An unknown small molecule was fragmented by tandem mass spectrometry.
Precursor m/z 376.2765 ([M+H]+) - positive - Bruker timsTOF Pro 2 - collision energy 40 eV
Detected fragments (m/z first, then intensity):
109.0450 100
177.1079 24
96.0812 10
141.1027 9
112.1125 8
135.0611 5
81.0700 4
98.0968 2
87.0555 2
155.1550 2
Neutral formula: C22H34FN3O. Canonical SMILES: c1(C(NC(=O)CN2CCC(NC(C)C)CC2)C2CCCC2)ccc(F)cc1. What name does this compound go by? N-[cyclopentyl(4-fluorophenyl)methyl]-2-{4-[(propan-2-yl)amino]piperidin-1-yl}acetamide.
